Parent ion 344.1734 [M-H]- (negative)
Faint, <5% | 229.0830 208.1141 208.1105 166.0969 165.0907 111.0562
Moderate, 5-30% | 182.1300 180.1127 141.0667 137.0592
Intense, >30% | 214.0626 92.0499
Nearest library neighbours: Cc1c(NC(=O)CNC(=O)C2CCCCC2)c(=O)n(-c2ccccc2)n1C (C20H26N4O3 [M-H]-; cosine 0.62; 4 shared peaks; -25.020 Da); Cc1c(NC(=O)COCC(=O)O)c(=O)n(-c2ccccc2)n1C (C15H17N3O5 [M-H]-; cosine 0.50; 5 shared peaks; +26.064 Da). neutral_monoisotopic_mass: 345.1801. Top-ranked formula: C17H23N5O3. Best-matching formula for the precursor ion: C17H22N5O3-. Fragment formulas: 214.0626 C11H8N3O2-; 182.1300 C9H16N3O-; 180.1127 C9H14N3O-; 141.0667 C6H9N2O2-. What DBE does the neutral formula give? 9. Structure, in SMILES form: Cc1c(NC(=O)C(NC(N)=O)C(C)C)c(=O)n(-c2ccccc2)n1C. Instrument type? Bruker timsTOF Pro 2. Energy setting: 40 eV. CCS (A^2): 189.6.
